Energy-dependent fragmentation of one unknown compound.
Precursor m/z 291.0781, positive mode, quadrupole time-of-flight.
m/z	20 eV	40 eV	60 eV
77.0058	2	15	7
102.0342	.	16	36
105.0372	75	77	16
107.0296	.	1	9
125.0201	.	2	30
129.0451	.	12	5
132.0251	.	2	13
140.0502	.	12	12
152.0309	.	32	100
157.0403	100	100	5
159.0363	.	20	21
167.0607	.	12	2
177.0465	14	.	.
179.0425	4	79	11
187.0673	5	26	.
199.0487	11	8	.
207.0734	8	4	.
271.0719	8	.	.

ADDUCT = [M+H]+
FRAGMENTS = 199.0487 C9H6F3N2+, 152.0309 C8H4F2N+, 129.0451 C8H5N2+, 125.0201 C7H3F2+, 105.0372 C4H9OS+, 102.0342 C7H4N+, 77.0058 C2H5OS+
FORMULA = C12H13F3N2OS
SMILES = CS(=O)CCCNc1cc(C#N)ccc1C(F)(F)F
